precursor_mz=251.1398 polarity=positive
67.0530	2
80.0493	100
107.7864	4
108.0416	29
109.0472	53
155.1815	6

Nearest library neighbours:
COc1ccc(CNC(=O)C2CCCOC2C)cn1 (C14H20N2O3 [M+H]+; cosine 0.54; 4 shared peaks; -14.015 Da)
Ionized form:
[M+H]+
exact_mass_neutral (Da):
250.1317
Elemental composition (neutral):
C13H18N2O3
2D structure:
COCCN(C(=O)c1ccc(C)[nH]c1=O)C1CC1
What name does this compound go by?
N-cyclopropyl-N-(2-methoxyethyl)-6-methyl-2-oxo-1,2-dihydropyridine-3-carboxamide
Instrument:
Bruker timsTOF Pro 2
Energy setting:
60 eV
